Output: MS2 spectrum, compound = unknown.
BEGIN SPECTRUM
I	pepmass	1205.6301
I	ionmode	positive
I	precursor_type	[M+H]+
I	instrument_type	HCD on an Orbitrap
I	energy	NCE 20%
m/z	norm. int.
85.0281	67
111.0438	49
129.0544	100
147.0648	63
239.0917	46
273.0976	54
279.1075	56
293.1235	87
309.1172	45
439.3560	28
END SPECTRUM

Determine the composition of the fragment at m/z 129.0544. C6H9O3+. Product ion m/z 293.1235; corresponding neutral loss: C47H76O17. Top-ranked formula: C59H96O25. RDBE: 12. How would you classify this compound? Prenol lipids. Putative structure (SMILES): C=C(C)C1CCC2(C(=O)OC3OC(COC4OC(CO)C(OC5OC(C)C(O)C(O)C5O)C(O)C4O)C(O)C(O)C3O)CCC3(C)C(CCC4C5(C)CCC(OC6OCC(O)C(O)C6OC6OC(C)C(O)C(O)C6O)C(C)(C)C5CCC43C)C12. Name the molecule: Cussosaponin C.
